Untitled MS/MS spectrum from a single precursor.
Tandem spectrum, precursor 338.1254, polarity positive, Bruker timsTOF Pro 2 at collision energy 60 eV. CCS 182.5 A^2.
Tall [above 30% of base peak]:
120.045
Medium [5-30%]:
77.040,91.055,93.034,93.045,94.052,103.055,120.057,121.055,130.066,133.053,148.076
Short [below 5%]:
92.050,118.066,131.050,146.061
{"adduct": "[M+H]+", "neutral_mass": "337.1175", "diagnostic_ions": "77.040 = phenyl", "formula": "C17H15N5O3", "smiles": "c1ccc2c(c1)N(Cc1nc(-c3nccc(C)n3)no1)C(=O)C(C)O2"}
